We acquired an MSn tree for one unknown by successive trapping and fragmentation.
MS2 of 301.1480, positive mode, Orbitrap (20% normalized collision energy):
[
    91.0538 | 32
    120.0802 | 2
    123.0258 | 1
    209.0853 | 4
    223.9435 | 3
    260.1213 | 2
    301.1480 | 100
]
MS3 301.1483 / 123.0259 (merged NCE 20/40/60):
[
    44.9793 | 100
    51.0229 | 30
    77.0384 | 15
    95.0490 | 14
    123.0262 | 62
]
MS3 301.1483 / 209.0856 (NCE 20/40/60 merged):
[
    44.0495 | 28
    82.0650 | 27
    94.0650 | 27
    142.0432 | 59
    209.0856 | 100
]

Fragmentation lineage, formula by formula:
C16H21N4S+, minus C7H8 gives C9H13N4S+
{"adduct": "[M+H]+", "formula": "C16H20N4S", "smiles": "Cc1nsc(N2CC3CN(Cc4ccccc4)CC3C2)n1"}
